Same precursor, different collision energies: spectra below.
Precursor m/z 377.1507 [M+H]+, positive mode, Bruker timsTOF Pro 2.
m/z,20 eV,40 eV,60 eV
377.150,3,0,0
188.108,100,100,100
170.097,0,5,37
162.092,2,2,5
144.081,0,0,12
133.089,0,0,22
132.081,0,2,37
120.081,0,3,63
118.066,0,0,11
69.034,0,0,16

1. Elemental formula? C22H20N2O4
2. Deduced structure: CC(NC(=O)c1cc(=O)c2ccccc2o1)c1ccc(N2CCCC2=O)cc1
